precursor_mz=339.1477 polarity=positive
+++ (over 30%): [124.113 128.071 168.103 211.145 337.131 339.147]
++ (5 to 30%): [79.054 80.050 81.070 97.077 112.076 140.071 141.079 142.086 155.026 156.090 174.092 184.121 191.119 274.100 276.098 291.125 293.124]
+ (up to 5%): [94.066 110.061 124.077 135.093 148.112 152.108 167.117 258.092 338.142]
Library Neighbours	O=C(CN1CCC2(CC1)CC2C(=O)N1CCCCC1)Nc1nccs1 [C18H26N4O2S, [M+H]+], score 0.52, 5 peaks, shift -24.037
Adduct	[M+H]+
Formula	C17H23ClN2O3
Fragments	211.145 C11H19N2O2+; 128.071 C6H10NO2+; 124.113 C8H14N+
Smiles	O(CCN1CCC2(CC1)CC(O)CNC2=O)c1cccc(Cl)c1
Instrument	Bruker timsTOF Pro 2
Collision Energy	40 eV
Ccs	181.6
